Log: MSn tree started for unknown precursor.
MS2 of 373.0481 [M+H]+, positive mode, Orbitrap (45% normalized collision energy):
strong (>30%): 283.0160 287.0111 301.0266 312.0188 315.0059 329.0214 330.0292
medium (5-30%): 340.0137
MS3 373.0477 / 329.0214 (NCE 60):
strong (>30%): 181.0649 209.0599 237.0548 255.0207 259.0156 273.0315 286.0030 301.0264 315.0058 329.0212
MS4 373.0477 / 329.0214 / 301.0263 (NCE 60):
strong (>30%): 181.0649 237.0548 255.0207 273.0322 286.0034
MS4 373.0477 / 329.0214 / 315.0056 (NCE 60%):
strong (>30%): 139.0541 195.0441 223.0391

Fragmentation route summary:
C19H14ClO6+, minus C2H4O gives C17H10ClO5+, minus CO gives C16H10ClO4+
C19H14ClO6+, minus C2H4O gives C17H10ClO5+, minus CH2 gives C16H8ClO5+
Which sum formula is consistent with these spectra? C19H13ClO6. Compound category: 1-benzopyrans. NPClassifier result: Polyketides; Xanthones; Methyl xanthones. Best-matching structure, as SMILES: COc1c(Cl)ccc2oc3cc4c(c(OC)c3c(=O)c12)C1C=COC1O4. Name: Austocystin A. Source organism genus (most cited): Aspergillus.
